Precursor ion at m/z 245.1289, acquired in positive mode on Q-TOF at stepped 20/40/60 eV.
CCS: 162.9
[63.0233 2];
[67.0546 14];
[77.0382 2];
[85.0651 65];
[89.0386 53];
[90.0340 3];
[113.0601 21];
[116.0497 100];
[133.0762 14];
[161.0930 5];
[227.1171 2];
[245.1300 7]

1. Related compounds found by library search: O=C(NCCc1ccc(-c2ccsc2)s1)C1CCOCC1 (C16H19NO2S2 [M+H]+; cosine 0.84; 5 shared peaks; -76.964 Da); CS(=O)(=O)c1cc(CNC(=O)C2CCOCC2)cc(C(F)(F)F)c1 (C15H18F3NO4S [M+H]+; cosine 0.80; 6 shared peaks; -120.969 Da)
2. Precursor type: [M+H]+
3. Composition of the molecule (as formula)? C14H16N2O2
4. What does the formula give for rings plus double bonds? 8
5. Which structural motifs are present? amide; nitrile; benzene ring
6. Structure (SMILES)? N#Cc1ccc(CNC(=O)C2CCOCC2)cc1
